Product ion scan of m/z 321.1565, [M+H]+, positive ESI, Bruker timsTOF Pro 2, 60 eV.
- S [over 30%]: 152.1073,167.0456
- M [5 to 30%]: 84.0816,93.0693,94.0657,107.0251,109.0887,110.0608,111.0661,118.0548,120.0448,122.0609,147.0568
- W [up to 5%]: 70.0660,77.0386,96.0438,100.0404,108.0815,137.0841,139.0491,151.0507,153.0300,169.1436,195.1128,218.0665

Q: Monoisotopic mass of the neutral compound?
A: 320.1485
Q: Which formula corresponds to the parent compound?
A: C15H20N4O4
Q: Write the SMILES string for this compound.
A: COc1ncnc(OC)c1C(=O)NCC1CC(=O)N(C2CC2)C1
Q: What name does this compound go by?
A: N-[(1-cyclopropyl-5-oxopyrrolidin-3-yl)methyl]-4,6-dimethoxypyrimidine-5-carboxamide
